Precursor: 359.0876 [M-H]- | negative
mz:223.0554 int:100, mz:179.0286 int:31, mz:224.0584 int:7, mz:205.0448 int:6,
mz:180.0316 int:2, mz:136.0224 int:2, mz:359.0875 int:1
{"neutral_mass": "360.0944", "formula": "C18H17FN2O3S", "groups": "ester; benzene ring; thiophene; pyrimidine; aryl fluoride", "smiles": "Cc1sc2nc(C(C)OC(=O)Cc3ccc(F)cc3)[nH]c(=O)c2c1C", "name": "1-{5,6-dimethyl-4-oxo-3H,4H-thieno[2,3-d]pyrimidin-2-yl}ethyl 2-(4-fluorophenyl)acetate", "instrument": "Bruker timsTOF Pro 2", "collision_energy": "20/40/60 eV combined", "ccs": "185.4"}
